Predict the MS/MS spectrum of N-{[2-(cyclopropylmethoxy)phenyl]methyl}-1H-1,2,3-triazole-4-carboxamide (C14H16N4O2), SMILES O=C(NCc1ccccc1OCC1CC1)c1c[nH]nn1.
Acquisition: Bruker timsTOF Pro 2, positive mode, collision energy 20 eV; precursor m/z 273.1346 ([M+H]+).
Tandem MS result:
85.0404 4
91.0552 5 C7H7+
96.0194 6 C3H2N3O+
105.0699 2 C8H9+
107.0497 100 C7H7O+
113.0462 21 C3H5N4O+
119.0497 23 C8H7O+
125.0462 22 C4H5N4O+
133.0655 14 C9H9O+
161.0967 44 C11H13O+
167.0932 37
219.0892 4 C10H11N4O2+
273.1354 20 C14H17N4O2+
Collision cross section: 166.5
